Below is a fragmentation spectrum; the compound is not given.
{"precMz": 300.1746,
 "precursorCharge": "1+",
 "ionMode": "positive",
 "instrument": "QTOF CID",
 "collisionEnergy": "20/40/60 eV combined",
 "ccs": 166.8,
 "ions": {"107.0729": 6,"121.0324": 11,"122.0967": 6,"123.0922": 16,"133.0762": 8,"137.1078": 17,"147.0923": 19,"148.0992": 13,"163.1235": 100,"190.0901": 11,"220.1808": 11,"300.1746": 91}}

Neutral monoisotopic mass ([M+H]+): 300.1746 - 1.0073 = 299.1673 Da
We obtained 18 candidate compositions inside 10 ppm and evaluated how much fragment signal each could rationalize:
C12H19F2N7 +1.1 ppm, 95%
C14H25N3O2S +1.9 ppm, 100%
C9H20F3N7O -2.7 ppm, 65%
C15H26NO3P +7.7 ppm, 11%
C14H22FN3O3 +9.4 ppm, 95%
Peak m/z 220.1808 is consistent with C13H22N3+, a subformula of C14H25N3O2S but not of C12H19F2N7.
The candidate C14H25N3O2S wins on explained fragment intensity; error +1.9 ppm, RDBE 4.
Top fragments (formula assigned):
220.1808 C13H22N3+, loss of CH4O2S
190.0901 C8H16NO2S+, loss of C6H10N2
163.1235 C10H15N2+, loss of C4H11NO2S
148.0992 C9H12N2+, loss of C5H14NO2S
147.0923 C9H11N2+, loss of C5H15NO2S
137.1078 C8H13N2+, loss of C6H13NO2S
133.0762 C8H9N2+, loss of C6H17NO2S
123.0922 C7H11N2+, loss of C7H15NO2S
121.0324 C4H9O2S+, loss of C10H17N3
Fragment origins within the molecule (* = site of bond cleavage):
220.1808 *CCCN1CCCC1c1c(C)nn(C)c1C
190.0901 *C1CCCN1CCCS(C)(=O)=O
163.1235 *CCCC(*)c1c(C)nn(C)c1C
148.0992 *CCC(*)c1c(C)nn(C)c1C
Assigned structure Cc1nn(C)c(C)c1C1CCCN1CCCS(C)(=O)=O; molecular formula C14H25N3O2S.
